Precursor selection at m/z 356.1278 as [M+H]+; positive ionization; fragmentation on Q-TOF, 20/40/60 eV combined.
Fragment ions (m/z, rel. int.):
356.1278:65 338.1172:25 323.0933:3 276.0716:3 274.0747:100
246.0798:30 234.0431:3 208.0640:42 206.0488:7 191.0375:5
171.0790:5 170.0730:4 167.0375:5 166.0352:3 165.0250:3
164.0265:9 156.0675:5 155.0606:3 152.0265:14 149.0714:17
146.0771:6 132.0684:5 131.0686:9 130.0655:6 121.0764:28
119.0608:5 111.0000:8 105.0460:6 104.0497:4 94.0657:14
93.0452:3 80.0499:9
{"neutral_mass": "355.1200", "fragments": "274.0747 C14H13ClN3O+, 246.0798 C13H13ClN3+, 208.0640 C10H11ClN3+", "formula": "C18H18ClN5O", "rdbe": "12", "smiles": "Cc1cc(NC(=O)C2CC2c2cnn(C)c2)nn1-c1cccc(Cl)c1"}
